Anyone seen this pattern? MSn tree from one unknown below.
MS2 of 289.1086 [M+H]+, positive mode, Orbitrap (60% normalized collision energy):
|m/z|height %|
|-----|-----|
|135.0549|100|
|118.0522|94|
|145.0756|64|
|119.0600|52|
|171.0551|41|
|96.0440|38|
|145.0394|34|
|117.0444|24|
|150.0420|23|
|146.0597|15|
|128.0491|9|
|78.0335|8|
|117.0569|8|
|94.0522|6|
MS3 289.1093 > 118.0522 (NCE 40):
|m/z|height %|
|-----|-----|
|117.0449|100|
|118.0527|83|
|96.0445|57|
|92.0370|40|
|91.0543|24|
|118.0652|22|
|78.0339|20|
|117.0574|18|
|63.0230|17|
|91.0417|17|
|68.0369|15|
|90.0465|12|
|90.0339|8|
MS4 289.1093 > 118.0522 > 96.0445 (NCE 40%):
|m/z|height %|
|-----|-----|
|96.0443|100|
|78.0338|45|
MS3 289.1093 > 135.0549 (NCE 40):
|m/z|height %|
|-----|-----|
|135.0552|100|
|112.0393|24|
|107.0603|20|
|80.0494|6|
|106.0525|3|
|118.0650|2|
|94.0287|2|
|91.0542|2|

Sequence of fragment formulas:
C17H13N4O+ -(C10H7N2O)-> C7H6N2+
{"formula": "C17H12N4O", "smiles": "c1(C(=O)Nc2cnc3ccccc3c2)ccc2nccn2c1"}
